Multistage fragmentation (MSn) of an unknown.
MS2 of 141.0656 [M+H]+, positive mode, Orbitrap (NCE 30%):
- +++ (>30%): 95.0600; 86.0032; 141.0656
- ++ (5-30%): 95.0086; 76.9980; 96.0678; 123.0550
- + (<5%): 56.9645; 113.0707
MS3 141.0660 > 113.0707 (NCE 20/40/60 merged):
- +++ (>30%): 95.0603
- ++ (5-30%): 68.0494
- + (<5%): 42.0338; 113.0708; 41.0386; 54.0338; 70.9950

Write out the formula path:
C6H9N2O2+ -(CO)-> C5H9N2O+
FORMULA: C6H8N2O2
SMILES: Cn1nccc1CC(=O)O
